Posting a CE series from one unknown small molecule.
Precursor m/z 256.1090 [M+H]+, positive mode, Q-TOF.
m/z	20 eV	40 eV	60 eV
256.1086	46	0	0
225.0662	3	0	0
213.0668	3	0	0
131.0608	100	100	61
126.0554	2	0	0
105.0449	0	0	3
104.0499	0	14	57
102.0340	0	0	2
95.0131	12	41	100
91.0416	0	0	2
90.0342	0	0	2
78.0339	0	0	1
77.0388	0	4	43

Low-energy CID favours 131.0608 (C8H7N2+), whereas high-energy CID favours 95.0131 (C5H3O2+).
Note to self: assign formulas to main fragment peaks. 131.0608 C8H7N2+, 104.0499 C7H6N+, 95.0131 C5H3O2+, 77.0388 C6H5+
What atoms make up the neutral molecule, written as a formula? C14H13N3O2
What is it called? N-[(1H-1,3-benzodiazol-2-yl)methyl]-N-methylfuran-3-carboxamide
Annotation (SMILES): CN(Cc1nc2ccccc2[nH]1)C(=O)c1ccoc1
